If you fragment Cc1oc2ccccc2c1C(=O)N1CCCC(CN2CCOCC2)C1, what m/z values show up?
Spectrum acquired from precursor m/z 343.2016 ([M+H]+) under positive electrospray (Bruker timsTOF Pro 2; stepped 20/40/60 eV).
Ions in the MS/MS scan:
above 30% of base peak | 159.0452 [C10H7O2+]; 343.2025 [C20H27N2O3+]
5-30% | 103.0548 [C8H7+]; 256.1345 [C16H18NO2+]
below 5% | 77.0388 [C6H5+]; 131.0499 [C9H7O+]
Ion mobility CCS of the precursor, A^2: 180.2
